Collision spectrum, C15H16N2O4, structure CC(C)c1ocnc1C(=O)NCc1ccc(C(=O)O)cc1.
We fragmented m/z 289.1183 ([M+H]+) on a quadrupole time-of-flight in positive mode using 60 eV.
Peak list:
major, above 30% of base peak: 77.0387 [C6H5+]; 107.0494 [C7H7O+]
moderate, 5-30%: 79.0543 [C6H7+]; 135.0446 [C8H7O2+]
minor, below 5%: 89.0381 [C7H5+]; 138.0554 [C7H8NO2+]
